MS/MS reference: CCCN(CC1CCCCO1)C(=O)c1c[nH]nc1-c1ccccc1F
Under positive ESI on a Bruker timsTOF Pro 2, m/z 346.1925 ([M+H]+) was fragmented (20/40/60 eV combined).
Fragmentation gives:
(346.1932,0.275)
(189.0469,1.000)
(184.1343,0.024)
(162.0360,0.147)
(158.1546,0.725)
(134.0411,0.075)
(133.0458,0.051)
(81.0705,0.028)
